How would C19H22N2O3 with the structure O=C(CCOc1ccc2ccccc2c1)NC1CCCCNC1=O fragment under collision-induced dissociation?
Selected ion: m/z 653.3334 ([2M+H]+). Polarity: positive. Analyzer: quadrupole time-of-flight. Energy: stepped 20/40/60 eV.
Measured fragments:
+++ [> 30 %] at m/z 129.103 [C6H13N2O+]	327.171 [C19H23N2O3+].
++ [5–30 %] at m/z 84.081 [C5H10N+]	199.078	309.161 [C19H21N2O2+].
+ [≤ 5 %] at m/z 101.106 [C5H13N2+]	157.065 [C11H9O+].
CCS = 243.6
